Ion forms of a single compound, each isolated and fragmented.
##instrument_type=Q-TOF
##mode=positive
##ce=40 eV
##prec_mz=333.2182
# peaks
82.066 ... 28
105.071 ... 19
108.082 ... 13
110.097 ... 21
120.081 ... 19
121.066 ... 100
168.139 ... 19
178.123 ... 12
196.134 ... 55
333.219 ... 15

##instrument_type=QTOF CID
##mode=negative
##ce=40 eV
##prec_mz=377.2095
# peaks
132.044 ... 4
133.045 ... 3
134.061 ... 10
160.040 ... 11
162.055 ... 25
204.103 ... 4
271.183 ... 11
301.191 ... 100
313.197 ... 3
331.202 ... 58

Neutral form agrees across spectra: 332.2109 from 333.2182 as [M+H]+, 332.2113 from 377.2095 as [M+HCOO]-.
Which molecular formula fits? C19H28N2O3. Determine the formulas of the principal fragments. from the [M+HCOO]- precursor, 331.202 C19H27N2O3-; 301.191 C18H25N2O2-; 271.183 C17H23N2O-; 162.055 C9H8NO2-; 134.061 C8H8NO-. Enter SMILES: O=C(NCc1cccc(CO)c1)C1CCOC1CC1CCNCC1.
